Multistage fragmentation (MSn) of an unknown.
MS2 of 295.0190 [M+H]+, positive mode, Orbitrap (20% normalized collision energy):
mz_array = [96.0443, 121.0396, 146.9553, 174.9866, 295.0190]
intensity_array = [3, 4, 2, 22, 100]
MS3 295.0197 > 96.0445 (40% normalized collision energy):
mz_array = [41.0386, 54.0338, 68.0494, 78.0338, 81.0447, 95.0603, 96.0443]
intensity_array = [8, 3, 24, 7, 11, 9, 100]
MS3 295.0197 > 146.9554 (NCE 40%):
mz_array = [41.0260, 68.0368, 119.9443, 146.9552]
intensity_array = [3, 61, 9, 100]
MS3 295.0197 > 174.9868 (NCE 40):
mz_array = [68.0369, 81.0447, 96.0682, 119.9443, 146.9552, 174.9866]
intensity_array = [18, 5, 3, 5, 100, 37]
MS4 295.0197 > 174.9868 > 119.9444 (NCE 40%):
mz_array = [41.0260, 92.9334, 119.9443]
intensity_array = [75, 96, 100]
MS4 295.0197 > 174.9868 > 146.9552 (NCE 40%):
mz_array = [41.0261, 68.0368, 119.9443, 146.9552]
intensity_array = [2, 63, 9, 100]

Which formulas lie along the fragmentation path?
C11H12BrN4O+ -(C8H8N2O)-> C3H4BrN2+
C11H12BrN4O+ -(C6H4N2O)-> C5H8BrN2+ -(C3H5N)-> C2H3BrN+
C11H12BrN4O+ -(C6H4N2O)-> C5H8BrN2+ -(C2H4)-> C3H4BrN2+
Based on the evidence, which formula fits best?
C11H11BrN4O
Translate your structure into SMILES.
CCn1cc(Br)c(C(=O)Nc2cccnc2)n1
